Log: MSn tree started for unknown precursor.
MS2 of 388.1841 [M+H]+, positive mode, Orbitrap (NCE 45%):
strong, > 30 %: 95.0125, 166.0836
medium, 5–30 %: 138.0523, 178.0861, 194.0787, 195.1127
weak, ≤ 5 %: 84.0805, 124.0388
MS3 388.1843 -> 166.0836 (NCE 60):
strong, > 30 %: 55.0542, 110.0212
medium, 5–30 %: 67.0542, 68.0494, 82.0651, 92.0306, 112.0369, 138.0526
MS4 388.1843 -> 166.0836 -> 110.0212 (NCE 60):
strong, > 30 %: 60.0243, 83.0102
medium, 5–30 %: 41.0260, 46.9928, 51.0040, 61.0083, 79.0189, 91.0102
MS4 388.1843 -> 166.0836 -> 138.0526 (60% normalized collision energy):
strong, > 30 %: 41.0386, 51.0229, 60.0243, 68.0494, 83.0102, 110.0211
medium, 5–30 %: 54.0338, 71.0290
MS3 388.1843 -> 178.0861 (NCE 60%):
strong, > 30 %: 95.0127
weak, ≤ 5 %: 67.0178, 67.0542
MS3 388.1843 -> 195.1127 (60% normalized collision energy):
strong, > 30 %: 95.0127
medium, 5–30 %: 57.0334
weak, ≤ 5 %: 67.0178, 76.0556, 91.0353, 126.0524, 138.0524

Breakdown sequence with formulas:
C18H25F3N3O3+ -(C11H14N2O3)-> C7H11F3N+ -(C4H8)-> C3H3F3N+
C18H25F3N3O3+ -(C11H14N2O3)-> C7H11F3N+ -(C2H4)-> C5H7F3N+
C18H25F3N3O3+ -(C8H13F3N2O)-> C10H12NO2+
C18H25F3N3O3+ -(C8H10F3NO)-> C10H15N2O2+
FORMULA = C18H24F3N3O3
SMILES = O=C(NC1CCN(C(=O)c2ccoc2)CC1)C1CCCN(CC(F)(F)F)C1
